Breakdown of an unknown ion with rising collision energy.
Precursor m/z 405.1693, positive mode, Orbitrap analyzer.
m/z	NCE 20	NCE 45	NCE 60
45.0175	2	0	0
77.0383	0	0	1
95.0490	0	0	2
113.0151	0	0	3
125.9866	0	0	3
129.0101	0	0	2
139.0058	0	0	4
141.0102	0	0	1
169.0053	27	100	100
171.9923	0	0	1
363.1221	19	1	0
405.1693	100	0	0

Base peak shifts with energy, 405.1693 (C20H26ClN4O3+) first, then 169.0053 (C8H6ClO2+) at the top of the ramp.
{"adduct": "[M+H]+", "fragments": "363.1221 C17H20ClN4O3+, 169.0053 C8H6ClO2+", "formula": "C20H25ClN4O3", "smiles": "CCCOc1cc(N2CCN(C(=O)c3cc(Cl)ccc3OC)CC2)nc(C)n1"}
